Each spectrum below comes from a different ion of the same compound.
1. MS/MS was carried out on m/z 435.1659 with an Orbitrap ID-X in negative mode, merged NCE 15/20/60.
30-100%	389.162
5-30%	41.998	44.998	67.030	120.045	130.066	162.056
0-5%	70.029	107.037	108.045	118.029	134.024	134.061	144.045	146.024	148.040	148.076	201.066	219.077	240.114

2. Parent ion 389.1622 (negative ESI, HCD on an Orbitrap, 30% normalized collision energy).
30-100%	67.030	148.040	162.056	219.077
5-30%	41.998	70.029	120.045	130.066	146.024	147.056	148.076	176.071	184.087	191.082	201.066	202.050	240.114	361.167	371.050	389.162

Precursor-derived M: 390.1677 from 435.1659 as [M+HCOO]-, 390.1695 from 389.1622 as [M-H]-.
Question: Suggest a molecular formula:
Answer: C22H22N4O3
Question: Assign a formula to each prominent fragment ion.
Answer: from the [M+HCOO]- precursor, 389.162 C22H21N4O3-, 162.056 C9H8NO2-, 120.045 C7H6NO-, 67.030 C3H3N2-, 41.998 CNO-
Question: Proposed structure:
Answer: CC1Oc2ccccc2N(CC(=O)NCc2ccccc2Cn2ccnc2)C1=O
